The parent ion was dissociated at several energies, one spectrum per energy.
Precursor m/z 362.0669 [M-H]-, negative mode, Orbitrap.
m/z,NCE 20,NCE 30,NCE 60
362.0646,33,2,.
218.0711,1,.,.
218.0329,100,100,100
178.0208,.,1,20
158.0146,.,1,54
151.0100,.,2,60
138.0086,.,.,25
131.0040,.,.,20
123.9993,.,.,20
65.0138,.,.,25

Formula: C16H9F4N5O
Smiles: C(=O)(Nc1ccc(C#N)cc1)c1cc2nc(C(F)F)cc(C(F)F)n2n1
